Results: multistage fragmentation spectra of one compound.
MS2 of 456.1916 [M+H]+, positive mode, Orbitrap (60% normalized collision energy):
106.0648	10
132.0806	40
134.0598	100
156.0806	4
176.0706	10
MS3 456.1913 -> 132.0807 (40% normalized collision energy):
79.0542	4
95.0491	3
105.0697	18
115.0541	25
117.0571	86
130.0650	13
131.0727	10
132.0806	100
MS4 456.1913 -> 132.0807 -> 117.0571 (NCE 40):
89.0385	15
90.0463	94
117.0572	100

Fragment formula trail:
C27H26N3O4+ -(C18H16N2O4)-> C9H10N+ -(CH3)-> C8H7N+
{"formula": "C27H25N3O4", "smiles": "CC(=O)N1CC(C(=O)N2c3ccccc3CCC2C(=O)Nc2ccccc2)Oc2ccccc21"}
